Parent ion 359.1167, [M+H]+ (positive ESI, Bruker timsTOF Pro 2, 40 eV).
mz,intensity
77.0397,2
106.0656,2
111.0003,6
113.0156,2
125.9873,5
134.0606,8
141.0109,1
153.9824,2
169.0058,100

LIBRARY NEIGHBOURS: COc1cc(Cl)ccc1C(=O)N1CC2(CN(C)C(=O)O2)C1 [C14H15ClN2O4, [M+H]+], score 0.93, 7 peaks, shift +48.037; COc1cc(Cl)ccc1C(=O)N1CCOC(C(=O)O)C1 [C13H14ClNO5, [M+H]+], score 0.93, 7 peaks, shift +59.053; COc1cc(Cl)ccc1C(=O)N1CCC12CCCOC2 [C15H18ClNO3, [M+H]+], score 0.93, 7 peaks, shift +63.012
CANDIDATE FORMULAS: C19H19ClN2O3 (+2.8 ppm), C25H14N2O (-3.3 ppm), C7H19ClF4N8S (+4.5 ppm), C11H24FN4O2PS2 (+8.9 ppm); 105 CHNOPSFCl formulas within 10 ppm
FORMULA: C19H19ClN2O3
RDBE: 11
SMILES: COc1cc(Cl)ccc1C(=O)N(Cc1cccc(C(N)=O)c1)C1CC1
NAME: N-[(3-carbamoylphenyl)methyl]-4-chloro-N-cyclopropyl-2-methoxybenzamide
